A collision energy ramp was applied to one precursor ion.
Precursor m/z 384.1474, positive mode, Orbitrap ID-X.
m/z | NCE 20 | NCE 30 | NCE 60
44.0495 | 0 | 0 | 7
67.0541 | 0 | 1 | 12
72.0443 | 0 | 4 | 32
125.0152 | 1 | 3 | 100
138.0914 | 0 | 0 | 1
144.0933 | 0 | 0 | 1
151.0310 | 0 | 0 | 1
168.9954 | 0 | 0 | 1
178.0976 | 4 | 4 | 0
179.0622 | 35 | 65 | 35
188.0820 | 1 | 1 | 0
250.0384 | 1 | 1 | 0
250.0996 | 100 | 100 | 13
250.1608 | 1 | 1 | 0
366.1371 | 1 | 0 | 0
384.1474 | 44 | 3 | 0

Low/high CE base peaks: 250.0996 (C14H17ClNO+) / 125.0152 (C7H6Cl+).
{"adduct": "[M+H]+", "fragments": "250.0996 C14H17ClNO+, 179.0622 C11H12Cl+, 125.0152 C7H6Cl+, 72.0443 C3H6NO+, 67.0541 C5H7+", "formula": "C21H22ClN3O2", "smiles": "O=C(NCCn1cc(-c2ccco2)cn1)C1(c2ccc(Cl)cc2)CCCC1"}
